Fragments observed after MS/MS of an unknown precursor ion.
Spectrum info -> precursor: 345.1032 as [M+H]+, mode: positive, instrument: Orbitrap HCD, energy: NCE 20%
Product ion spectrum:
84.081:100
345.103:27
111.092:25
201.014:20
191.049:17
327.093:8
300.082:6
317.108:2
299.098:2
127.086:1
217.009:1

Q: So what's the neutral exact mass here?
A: 344.0961
Q: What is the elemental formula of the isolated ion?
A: C15H22ClN2O3S+
Q: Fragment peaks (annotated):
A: 327.093 C15H20ClN2O2S+, 201.014 C9H10ClOS+, 191.049 C6H11N2O3S+, 111.092 C6H11N2+, 84.081 C5H10N+
Q: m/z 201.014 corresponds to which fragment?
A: C9H10ClOS+
Q: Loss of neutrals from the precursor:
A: H2O (water) to 327.093
Q: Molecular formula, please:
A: C15H21ClN2O3S
Q: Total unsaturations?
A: 6
Q: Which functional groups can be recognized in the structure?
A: lactam; sulfonamide; benzene ring; aryl chloride
Q: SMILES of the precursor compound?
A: CC(C)c1ccc(Cl)c(S(=O)(=O)NC2CCCCNC2=O)c1
